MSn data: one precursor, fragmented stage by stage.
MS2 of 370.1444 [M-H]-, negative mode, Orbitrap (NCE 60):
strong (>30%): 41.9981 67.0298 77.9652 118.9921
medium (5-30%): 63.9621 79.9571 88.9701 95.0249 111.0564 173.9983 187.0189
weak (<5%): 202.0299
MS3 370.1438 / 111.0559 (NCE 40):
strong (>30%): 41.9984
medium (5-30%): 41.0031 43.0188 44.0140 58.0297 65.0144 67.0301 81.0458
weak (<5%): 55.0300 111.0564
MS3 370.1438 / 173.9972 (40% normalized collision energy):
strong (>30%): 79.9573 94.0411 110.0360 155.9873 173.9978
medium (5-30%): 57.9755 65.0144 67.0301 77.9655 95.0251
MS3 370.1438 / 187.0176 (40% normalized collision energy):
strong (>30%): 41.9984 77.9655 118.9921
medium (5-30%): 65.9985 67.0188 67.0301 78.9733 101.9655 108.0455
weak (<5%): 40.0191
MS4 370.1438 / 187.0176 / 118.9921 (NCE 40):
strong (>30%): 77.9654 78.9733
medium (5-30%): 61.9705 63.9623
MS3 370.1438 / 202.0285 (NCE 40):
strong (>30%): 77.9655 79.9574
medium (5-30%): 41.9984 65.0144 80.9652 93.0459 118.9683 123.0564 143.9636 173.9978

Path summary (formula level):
C16H24N3O5S-, minus C11H17NO4S gives C5H7N2O-
C16H24N3O5S-, minus C12H20O2 gives C4H4N3O3S-
C16H24N3O5S-, minus C10H17NO2 gives C6H7N2O3S-, minus C4H4O gives C2H3N2O2S-
C16H24N3O5S-, minus C10H16O2 gives C6H8N3O3S-
Formula: C16H25N3O5S
Smiles: CC(C)C1CC(CC(=O)NS(=O)(=O)c2cnn3c2OCCC3)CCO1
